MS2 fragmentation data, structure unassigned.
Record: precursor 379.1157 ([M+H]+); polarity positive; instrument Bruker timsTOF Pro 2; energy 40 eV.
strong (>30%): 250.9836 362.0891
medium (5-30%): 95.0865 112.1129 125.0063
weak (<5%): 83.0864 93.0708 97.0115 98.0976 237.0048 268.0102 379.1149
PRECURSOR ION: C18H23N2O3S2+
NEUTRAL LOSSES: H3N (ammonia) to 362.0891
FORMULA: C18H22N2O3S2
RDBE: 9
GROUPS: amide; primary amine; benzene ring; piperidine; thiophene
NAME: 1-{1-[5-(benzenesulfonyl)thiophene-2-carbonyl]-3-methylpiperidin-2-yl}methanamine
SMILES: CC1CCCN(C(=O)c2ccc(S(=O)(=O)c3ccccc3)s2)C1CN
